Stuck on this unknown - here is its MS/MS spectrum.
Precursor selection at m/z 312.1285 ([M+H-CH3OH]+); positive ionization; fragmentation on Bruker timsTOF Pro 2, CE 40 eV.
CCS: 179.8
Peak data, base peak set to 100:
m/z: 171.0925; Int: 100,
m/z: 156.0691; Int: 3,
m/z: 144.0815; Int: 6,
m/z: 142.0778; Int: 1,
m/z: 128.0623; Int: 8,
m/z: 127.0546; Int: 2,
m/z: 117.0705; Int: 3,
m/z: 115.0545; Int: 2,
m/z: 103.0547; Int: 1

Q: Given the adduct [M+H-CH3OH]+, what is the neutral mass? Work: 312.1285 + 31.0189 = 343.1474 Da.
Of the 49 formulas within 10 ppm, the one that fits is C17H21N5OS (+2.2 ppm, RDBE 10).
Observed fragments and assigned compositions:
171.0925 C11H11N2+, loss of C5H7N3S
156.0691 C10H8N2+, loss of C6H10N3S
Fragment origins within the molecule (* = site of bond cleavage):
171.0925 *Cc1ccc(-n2cccn2)cc1C
156.0691 *c1ccc(-n2cccn2)cc1C
Which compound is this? 3-(2-methoxypropan-2-yl)-N-{[2-methyl-4-(1H-pyrazol-1-yl)phenyl]methyl}-1,2,4-thiadiazol-5-amine, C17H21N5OS, SMILES COC(C)(C)c1nsc(NCc2ccc(-n3cccn3)cc2C)n1.
